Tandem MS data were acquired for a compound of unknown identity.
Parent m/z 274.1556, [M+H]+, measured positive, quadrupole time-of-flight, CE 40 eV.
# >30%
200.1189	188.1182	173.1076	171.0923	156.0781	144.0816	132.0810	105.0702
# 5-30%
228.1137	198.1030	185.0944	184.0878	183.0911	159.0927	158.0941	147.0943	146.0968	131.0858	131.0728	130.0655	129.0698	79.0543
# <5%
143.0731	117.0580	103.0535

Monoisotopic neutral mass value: 273.1477. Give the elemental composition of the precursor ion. C15H20N3O2+. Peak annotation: 228.1137 C13H14N3O+, 200.1189 C12H14N3+, 188.1182 C11H14N3+, 173.1076 C11H13N2+, 171.0923 C11H11N2+, 159.0927 C10H11N2+, 156.0781 C6H10N3O2+, 105.0702 C8H9+. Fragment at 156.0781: C6H10N3O2+. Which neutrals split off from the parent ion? C2H6O (ethanol) to 228.1137. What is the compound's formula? C15H19N3O2. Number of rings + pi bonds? 8. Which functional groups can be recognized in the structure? amide, benzene ring, pyrazole. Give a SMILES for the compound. c1(-c2cccc(C)c2C)cc(NC(=O)COCC)[nH]n1.
